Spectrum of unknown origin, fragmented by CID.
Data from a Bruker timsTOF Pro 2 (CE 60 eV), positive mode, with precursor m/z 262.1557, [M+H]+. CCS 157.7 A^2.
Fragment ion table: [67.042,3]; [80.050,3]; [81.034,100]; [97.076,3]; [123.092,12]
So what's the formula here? C14H19N3O2. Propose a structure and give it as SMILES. Cc1cc(C)n(C(C)C(=O)N(C)Cc2ccco2)n1.
